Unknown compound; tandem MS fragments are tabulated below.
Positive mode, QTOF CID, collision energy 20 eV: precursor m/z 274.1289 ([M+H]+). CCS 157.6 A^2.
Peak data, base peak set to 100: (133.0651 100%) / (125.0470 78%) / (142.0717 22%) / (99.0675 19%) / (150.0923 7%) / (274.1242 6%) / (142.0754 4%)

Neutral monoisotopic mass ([M+H]+): 274.1289 - 1.0073 = 273.1216 Da
formula_candidates=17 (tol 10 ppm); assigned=C13H15N5O2; error=-3.5 ppm; rdbe=9
Consistent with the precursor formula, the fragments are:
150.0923 C9H12NO+, loss of C4H4N4O
142.0717 C4H8N5O+, loss of C9H8O
133.0651 C9H9O+, loss of C4H7N5O
125.0470 C4H5N4O+, loss of C9H11NO
99.0675 C3H7N4+, loss of C10H9NO2
Substructure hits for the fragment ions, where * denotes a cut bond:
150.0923 *NC1c2ccccc2CC1O
142.0717 *NC(=O)Nc1ncnn1C
133.0651 *C1c2ccccc2CC1O
125.0470 *C(=O)Nc1ncnn1C
Correct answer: Cn1ncnc1NC(=O)NC1c2ccccc2CC1O with formula C13H15N5O2
